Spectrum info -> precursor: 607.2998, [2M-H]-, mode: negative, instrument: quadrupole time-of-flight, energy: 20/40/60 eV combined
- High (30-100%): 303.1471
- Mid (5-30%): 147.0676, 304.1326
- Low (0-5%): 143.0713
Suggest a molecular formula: C15H20N4O3. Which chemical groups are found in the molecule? carboxylic acid, pyrazole. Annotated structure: Cc1cc2c(NCC(C(=O)O)C3CCOCC3)nccn2n1. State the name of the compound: 3-({2-methylpyrazolo[1,5-a]pyrazin-4-yl}amino)-2-(oxan-4-yl)propanoic acid.
